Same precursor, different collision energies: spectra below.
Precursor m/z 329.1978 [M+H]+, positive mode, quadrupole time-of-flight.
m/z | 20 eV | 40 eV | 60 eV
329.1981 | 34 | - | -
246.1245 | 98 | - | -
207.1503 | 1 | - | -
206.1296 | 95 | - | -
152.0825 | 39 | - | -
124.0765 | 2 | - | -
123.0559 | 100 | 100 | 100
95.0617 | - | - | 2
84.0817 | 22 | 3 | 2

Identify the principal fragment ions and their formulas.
206.1296 C11H16N3O+, 152.0825 C7H10N3O+, 123.0559 C6H7N2O+, 84.0817 C5H10N+
From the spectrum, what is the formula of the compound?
C18H24N4O2
Compound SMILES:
COc1cccc(NC2CCN(C(=O)c3n[nH]c(C)c3C)CC2)c1
Compound:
1-(4,5-dimethyl-1H-pyrazole-3-carbonyl)-N-(3-methoxyphenyl)piperidin-4-amine
